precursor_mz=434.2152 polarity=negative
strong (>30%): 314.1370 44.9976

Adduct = [M+HCOO]-
Neutral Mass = 389.2175
Candidate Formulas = C18H27N7O3 (-1.4 ppm), C20H36ClNO2S (+3.8 ppm), C18H29F6NO (+4.3 ppm); 29 CHNOPSFCl formulas within 5 ppm
Formula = C18H27N7O3
Groups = amide; carbamate; pyrrolidine
Smiles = CC(NC(=O)OC(C)(C)C)C(=O)NCc1nnc2ccc(N3CCCC3)nn12
Instrument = Orbitrap ID-X
Collision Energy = 20% (normalized)
